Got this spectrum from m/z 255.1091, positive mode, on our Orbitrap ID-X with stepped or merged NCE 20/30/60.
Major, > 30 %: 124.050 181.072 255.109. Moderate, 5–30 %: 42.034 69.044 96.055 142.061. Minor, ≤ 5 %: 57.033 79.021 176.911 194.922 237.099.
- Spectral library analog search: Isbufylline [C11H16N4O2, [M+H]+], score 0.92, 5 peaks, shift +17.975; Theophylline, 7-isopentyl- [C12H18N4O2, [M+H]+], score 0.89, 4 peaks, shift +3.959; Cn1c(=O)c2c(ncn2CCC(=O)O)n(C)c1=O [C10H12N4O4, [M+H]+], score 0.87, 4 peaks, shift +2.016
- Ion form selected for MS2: [M+H]+
- Which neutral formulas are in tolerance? C10H14N4O4 (+1.3 ppm), C7H15FN4O5 (-3.2 ppm), C11H10N8 (-4.0 ppm), C13H13F3N2 (-5.0 ppm); 7 CHNOPSFCl formulas within 5 ppm
- Neutral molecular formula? C10H14N4O4
- Structural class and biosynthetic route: Alkaloids > Pseudoalkaloids
- Functional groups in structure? alcohol; imidazole; pyrimidine
- Candidate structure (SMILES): OCC(O)Cn1cnc2c1c(=O)n(C)c(=O)n2C
- Compound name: dyphylline
